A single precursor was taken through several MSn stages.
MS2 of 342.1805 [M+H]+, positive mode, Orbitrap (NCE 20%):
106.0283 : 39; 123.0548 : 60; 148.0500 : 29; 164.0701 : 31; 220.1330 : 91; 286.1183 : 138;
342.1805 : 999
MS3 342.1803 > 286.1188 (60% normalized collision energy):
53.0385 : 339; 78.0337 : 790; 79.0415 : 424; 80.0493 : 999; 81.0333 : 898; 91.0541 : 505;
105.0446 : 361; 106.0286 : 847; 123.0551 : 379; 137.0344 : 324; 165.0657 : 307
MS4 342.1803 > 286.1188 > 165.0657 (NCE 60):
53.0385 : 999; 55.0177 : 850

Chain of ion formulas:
C19H24N3O3+ -(C4H8)-> C15H16N3O3+
Formula: C19H23N3O3
Smiles: CCCCOc1ccc(C=NNC(=O)c2cccnc2)cc1OCC
